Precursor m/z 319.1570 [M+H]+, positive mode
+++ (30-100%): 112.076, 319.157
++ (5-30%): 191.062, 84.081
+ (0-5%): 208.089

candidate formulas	C17H23N2O2P (0.0 ppm), C10H25Cl2FN6 (-1.4 ppm), C16H19FN4O2 (+1.6 ppm), C16H22N4OS (-5.4 ppm), C8H24ClFN8S (-6.3 ppm); 37 CHNOPSFCl formulas within 10 ppm
formula	C16H19FN4O2
precursor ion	C16H20FN4O2+
fragments	208.089 C10H11FN3O+; 191.062 C10H8FN2O+; 112.076 C6H10NO+; 84.081 C5H10N+
smiles	c1(C(NC(=O)C2CCNCC2)c2noc(C)n2)ccccc1F
instrument	Bruker timsTOF Pro 2
collision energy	20 eV
ccs	178.6
